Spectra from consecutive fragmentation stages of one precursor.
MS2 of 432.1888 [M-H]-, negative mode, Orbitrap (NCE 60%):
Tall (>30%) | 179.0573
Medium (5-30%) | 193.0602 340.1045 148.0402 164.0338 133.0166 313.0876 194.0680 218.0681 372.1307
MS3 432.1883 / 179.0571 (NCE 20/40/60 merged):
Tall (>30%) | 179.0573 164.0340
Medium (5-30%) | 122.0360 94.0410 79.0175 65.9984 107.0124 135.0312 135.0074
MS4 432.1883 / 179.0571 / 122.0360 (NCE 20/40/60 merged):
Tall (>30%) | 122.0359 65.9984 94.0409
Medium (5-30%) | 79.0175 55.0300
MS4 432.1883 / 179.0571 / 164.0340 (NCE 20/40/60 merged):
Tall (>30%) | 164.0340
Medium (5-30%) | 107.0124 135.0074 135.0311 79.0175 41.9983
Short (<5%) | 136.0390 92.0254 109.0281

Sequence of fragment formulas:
C20H26N5O6-, minus C13H19NO4 gives C7H7N4O2-, minus C2H3NO gives C5H4N3O-
C20H26N5O6-, minus C13H19NO4 gives C7H7N4O2-, minus CH3 gives C6H4N4O2-
Q: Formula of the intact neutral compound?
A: C20H27N5O6
Q: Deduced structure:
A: COCCn1c(NC(CO)c2ccc(OC)c(OC)c2)nc2c1c(=O)n(C)c(=O)n2C
Q: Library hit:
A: Sdz mks 492
